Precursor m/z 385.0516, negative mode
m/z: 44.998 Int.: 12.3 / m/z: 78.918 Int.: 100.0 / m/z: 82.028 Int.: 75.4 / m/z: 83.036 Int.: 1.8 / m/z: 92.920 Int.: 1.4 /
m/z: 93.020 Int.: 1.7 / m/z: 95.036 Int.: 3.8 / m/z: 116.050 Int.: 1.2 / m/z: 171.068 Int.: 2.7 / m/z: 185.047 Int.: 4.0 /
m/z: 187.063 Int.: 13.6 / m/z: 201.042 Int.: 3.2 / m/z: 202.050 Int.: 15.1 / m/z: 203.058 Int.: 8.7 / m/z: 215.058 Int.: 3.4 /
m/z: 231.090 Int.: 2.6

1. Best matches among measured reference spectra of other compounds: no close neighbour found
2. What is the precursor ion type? [M+HCOO]-
3. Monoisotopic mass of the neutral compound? 340.0535
4. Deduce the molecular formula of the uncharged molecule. C13H17BrN4O2
5. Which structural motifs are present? benzene ring, aryl bromide
6. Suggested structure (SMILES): CCOc1cc(CNc2ncn[nH]2)cc(Br)c1OCC
7. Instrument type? Orbitrap ID-X
8. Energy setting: NCE 60
